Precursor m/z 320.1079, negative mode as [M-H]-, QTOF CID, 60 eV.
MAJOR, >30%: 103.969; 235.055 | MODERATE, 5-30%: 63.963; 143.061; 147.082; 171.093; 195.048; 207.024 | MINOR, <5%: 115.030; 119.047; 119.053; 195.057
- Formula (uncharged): C15H19N3O3S
- In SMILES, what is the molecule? CC(C)c1nnc(NS(=O)(=O)c2ccc3c(c2)CCCC3)o1
